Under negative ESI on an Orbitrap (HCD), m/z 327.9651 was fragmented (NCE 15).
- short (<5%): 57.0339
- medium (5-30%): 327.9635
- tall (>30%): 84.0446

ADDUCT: [M-H]-
FORMULA: C12H12BrNO3S
SMILES: CC(=O)N1C(C(=O)O)CSC1c1cccc(Br)c1
NAME: 3-acetyl-2-(3-bromophenyl)-1,3-thiazolidine-4-carboxylic acid
